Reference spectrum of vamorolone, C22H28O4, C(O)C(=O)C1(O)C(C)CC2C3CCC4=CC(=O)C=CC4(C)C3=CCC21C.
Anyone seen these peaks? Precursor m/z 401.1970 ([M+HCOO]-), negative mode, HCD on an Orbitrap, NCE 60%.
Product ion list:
30-100%: 295.1329 [C19H19O3-] 171.0811 [C12H11O-] 44.9978. 5-30%: 159.0810 [C11H11O-] 310.1563 [C20H22O3-] 139.0762 [C8H11O2-]. 0-5%: 294.1260 [C19H18O3-] 325.1790 [C21H25O3-].
